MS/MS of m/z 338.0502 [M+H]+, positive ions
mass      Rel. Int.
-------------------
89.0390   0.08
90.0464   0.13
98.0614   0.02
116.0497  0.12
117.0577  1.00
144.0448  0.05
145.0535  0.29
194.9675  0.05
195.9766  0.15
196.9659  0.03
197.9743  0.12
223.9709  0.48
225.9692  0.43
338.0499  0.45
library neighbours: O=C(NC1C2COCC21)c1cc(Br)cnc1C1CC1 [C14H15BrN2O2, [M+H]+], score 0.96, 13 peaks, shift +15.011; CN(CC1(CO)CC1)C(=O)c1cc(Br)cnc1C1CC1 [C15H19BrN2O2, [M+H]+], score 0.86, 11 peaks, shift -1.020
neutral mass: 337.0426
formula: C14H16BrN3O2
fragments: 223.9709 C9H7BrNO+; 195.9766 C8H7BrN+; 194.9675 C8H6BrN+; 145.0535 C9H7NO+; 144.0448 C9H6NO+; 117.0577 C8H7N+; 116.0497 C8H6N+
smiles: NC(=O)C1CCN(C(=O)c2cc(Br)cnc2C2CC2)C1
name: 1-(5-bromo-2-cyclopropylpyridine-3-carbonyl)pyrrolidine-3-carboxamide
instrument: Bruker timsTOF Pro 2
collision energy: stepped 20/40/60 eV
ccs: 167.8
